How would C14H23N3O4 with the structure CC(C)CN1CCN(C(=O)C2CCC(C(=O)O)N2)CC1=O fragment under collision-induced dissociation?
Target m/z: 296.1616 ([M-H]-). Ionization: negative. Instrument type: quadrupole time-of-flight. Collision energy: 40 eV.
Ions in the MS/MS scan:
- +++ (> 30 %): 98.096 [C6H12N-],112.040 [C5H6NO2-],155.120 [C8H15N2O-],197.130 [C10H17N2O2-]
- ++ (5–30 %): 70.029 [C3H4NO-],82.030 [C4H4NO-],96.044 [C5H6NO-],111.056 [C5H7N2O-],113.006,141.043 [C6H7NO3-],167.081 [C8H11N2O2-],234.161 [C13H20N3O-]
CCS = 175.1
